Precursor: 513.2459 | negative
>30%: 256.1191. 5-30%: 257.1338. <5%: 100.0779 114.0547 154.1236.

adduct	[2M-H]-
formula	C12H19NO5
groups	carboxylic acid; amide; pyrrolidine
smiles	C(=O)(COCC1CCCO1)N1CCC(C(=O)O)C1
instrument	Bruker timsTOF Pro 2
collision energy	20/40/60 eV combined
ccs	224.2
